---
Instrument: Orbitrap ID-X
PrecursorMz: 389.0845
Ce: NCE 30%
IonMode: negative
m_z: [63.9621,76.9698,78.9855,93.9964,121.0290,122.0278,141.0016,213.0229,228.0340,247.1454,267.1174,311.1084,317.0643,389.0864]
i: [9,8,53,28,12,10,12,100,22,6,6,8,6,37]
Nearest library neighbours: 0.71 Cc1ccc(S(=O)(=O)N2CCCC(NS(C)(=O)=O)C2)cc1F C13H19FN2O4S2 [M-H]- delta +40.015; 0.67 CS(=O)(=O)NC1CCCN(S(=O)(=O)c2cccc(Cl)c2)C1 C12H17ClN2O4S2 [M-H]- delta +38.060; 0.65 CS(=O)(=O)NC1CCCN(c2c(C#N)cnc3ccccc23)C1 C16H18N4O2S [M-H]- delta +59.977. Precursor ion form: [M-H]-. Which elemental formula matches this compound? C15H22N2O6S2. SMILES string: CCOC(=O)c1cccc(S(=O)(=O)N2CCCC(NS(C)(=O)=O)C2)c1.
